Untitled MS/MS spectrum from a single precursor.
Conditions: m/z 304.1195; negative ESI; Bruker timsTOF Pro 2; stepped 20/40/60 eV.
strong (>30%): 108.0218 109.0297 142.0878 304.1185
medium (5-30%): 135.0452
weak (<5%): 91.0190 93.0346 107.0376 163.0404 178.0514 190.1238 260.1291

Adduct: [M-H]-
Formula: C16H19NO5
Name: 1-(2,3-dihydro-1,4-benzodioxine-2-amido)cyclohexane-1-carboxylic acid
Smiles: O=C(NC1(C(=O)O)CCCCC1)C1COc2ccccc2O1
